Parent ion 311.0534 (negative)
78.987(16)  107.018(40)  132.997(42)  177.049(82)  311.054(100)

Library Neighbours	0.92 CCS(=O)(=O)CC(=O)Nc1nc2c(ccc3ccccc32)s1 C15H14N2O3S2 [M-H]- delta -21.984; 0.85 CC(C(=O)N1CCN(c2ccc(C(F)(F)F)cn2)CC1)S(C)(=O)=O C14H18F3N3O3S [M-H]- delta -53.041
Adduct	[M-H]-
Formula	C13H16N2O3S2
Fragments	177.049 C9H9N2S-, 132.997 C4H5O3S-, 107.018 C3H7O2S-
Smiles	CCS(=O)(=O)CC(=O)Nc1nc2c(C)ccc(C)c2s1
Instrument	Bruker timsTOF Pro 2
Collision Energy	20 eV
Ccs	172.7
